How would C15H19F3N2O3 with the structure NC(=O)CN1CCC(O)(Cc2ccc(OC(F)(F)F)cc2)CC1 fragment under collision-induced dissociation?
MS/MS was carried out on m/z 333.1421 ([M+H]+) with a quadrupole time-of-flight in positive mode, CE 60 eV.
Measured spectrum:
226.0603	5
213.0521	5
201.0532	5
199.0372	6
189.0522	4
175.0377	100
127.0550	13
115.0552	6
109.0458	23
103.0551	4
95.0738	10
94.0662	4
CCS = 178.6
